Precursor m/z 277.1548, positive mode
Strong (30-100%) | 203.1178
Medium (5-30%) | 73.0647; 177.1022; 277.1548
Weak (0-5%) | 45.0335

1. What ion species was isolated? [M+H]+
2. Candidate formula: C15H20N2O3
3. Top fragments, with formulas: 203.1178 C12H15N2O+; 177.1022 C10H13N2O+; 73.0647 C4H9O+; 45.0335 C2H5O+
4. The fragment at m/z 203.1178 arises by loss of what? C3H6O2
5. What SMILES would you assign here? CCOC(C)C(=O)NC1CCN(c2ccccc2)C1=O
6. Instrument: Orbitrap ID-X
7. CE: NCE 15
